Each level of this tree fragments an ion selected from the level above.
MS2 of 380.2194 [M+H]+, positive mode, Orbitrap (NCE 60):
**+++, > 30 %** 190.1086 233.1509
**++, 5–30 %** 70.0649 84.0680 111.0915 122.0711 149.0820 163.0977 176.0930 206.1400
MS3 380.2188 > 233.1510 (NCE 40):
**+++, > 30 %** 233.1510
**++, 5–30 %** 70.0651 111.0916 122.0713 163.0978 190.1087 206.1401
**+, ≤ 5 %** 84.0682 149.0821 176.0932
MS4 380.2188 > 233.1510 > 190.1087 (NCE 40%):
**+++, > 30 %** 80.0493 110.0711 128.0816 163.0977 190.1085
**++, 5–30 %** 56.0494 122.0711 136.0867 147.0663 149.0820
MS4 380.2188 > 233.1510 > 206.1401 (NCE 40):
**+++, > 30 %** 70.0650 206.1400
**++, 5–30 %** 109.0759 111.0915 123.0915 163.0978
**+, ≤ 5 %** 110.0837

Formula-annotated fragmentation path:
C20H26N7O+ -(C9H9NO)-> C11H17N6+ -(C2H5N)-> C9H12N5+
C20H26N7O+ -(C9H9NO)-> C11H17N6+ -(CHN)-> C10H16N5+
Question: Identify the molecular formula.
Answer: C20H25N7O
Question: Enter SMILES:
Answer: CCc1ccc(NC(=O)N2CCN(c3cnn4c(CC)nnc4c3)CC2)cc1
Question: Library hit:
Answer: 4-{3-ETHYL-[1,2,4]TRIAZOLO[4,3-B]PYRIDAZIN-7-YL}-N-(4-ETHYLPHENYL)PIPERAZINE-1-CARBOXAMIDE
